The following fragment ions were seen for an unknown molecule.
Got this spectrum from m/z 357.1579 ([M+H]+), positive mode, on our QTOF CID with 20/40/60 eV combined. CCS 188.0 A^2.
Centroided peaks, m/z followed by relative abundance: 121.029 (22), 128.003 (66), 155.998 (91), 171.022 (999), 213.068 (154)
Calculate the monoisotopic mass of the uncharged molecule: 356.1503. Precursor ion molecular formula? C17H26ClN2O4+. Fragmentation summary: 213.068 C11H14ClO2+, 155.998 C7H5ClO2+, 128.003 C6H5ClO+. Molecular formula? C17H25ClN2O4. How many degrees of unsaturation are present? 6. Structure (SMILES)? CCCOc1c(Cl)cc(CN2CCOC(C)C2C(N)=O)cc1OC. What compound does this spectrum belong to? (2R,3S)-4-[(3-chloro-5-methoxy-4-propoxyphenyl)methyl]-2-methylmorpholine-3-carboxamide.
